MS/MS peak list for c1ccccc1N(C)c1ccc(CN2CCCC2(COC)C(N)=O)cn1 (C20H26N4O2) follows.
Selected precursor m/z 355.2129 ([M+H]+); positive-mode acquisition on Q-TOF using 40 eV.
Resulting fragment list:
up to 5%: m/z 114.0921 [C6H12NO+]
5 to 30%: m/z 185.1077 [C12H13N2+] / 183.0924 [C12H11N2+] / 182.0939 / 170.0952 / 94.0659 [C6H8N+]
over 30%: m/z 199.1234 [C13H15N2+] / 197.1078 [C13H13N2+]
